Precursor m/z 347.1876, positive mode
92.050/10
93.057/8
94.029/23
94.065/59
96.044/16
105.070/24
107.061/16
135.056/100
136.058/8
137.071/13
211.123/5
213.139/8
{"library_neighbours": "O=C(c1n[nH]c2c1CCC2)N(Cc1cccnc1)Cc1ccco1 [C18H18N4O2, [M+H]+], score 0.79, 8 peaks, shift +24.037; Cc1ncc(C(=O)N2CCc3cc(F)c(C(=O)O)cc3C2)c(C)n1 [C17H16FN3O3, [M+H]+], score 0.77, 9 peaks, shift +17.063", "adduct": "[M+H]+", "formula": "C21H22N4O", "precursor_ion": "C21H23N4O+", "groups": "amide; benzene ring; pyridine; pyrimidine", "smiles": "Cc1ncc(C(=O)N(CCc2ccccc2)Cc2cccnc2)c(C)n1", "instrument": "Bruker timsTOF Pro 2", "collision_energy": "40 eV", "ccs": "185.9"}
